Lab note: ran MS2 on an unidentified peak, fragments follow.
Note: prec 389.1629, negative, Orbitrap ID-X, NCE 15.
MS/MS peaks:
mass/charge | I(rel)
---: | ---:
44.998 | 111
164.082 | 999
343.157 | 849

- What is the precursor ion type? [M+HCOO]-
- Give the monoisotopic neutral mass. 344.1649
- What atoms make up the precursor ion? C19H22FN4O4-
- Chemical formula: C18H21FN4O2
- SMILES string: Cc1cc(F)ccc1C(C)NC(=O)Nc1ccc(C(=O)N(C)C)cn1
- What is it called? 6-({[(1R)-1-(4-fluoro-2-methylphenyl)ethyl]carbamoyl}amino)-N,N-dimethylpyridine-3-carboxamide
